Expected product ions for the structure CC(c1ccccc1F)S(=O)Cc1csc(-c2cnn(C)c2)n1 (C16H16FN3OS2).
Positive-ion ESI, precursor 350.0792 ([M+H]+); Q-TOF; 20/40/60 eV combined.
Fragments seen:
(70.996,7)
(77.040,14)
(103.055,48)
(108.056,28)
(123.061,88) "C8H8F+"
(164.029,5)
(178.044,58)
(179.052,100)
(227.019,9) "C8H9N3OS2+"
(228.027,89) "C8H10N3OS2+"
(350.079,3) "C16H17FN3OS2+"
